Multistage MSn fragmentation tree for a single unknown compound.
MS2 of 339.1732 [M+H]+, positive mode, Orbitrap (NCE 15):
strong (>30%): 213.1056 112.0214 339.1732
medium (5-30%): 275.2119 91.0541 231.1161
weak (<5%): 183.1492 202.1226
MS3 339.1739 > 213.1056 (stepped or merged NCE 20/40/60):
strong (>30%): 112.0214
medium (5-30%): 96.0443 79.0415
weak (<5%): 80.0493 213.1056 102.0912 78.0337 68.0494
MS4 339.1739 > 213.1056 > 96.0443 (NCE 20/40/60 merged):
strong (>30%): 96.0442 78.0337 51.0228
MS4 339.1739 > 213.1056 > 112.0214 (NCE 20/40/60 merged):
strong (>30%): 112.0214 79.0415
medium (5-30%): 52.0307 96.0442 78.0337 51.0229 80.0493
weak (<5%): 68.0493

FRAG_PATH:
C17H27N2O3S+ -(C7H10O2)-> C10H17N2OS+ -(C5H11NS)-> C5H6NO+
C17H27N2O3S+ -(C7H10O2)-> C10H17N2OS+ -(C5H11NO)-> C5H6NS+
FORMULA: C17H26N2O3S
SMILES: CCN(CC)C(=O)C1CCN(S(=O)(=O)Cc2ccccc2)CC1
